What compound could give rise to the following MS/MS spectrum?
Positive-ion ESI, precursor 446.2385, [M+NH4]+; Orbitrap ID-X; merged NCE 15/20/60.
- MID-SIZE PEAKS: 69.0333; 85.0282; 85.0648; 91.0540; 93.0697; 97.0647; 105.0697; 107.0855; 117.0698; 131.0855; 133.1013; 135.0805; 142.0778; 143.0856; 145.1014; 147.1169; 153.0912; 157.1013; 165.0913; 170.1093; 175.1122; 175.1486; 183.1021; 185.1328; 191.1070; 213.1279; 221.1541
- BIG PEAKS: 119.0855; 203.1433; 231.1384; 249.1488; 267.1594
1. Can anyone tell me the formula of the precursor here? C21H36NO9+
2. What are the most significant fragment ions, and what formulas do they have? 267.1594 C15H23O4+; 249.1488 C15H21O3+; 231.1384 C15H19O2+; 221.1541 C14H21O2+; 203.1433 C14H19O+; 191.1070 C12H15O2+; 157.1013 C12H13+; 119.0855 C9H11+
3. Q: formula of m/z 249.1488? C15H21O3+
4. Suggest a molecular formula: C21H32O9
5. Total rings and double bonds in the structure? 6
6. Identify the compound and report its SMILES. C=CC1(C)CC(O)C2C(C)C(=O)OC2C1C(C)=COC1OC(CO)C(O)C(O)C1O
